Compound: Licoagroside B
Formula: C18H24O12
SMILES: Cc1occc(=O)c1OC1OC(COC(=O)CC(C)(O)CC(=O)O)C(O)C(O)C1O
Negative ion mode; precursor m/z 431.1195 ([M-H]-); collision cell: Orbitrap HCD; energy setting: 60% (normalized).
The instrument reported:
| mz | relative abundance | Annotation |
| --- | --- | --- |
| 57.0341 | 100 | C3H5O- |
| 125.0239 | 58 | C6H5O3- |
| 97.0291 | 28 | C5H5O2- |
| 59.0134 | 11 | C2H3O2- |
| 99.0447 | 9 | C5H7O2- |
| 101.0238 | 7 | C4H5O3- |
| 69.0341 | 7 | C4H5O- |
| 41.0029 | 7 | C2HO- |
| 71.0134 | 4 | C3H3O2- |
| 85.0292 | 3 | C4H5O2- |
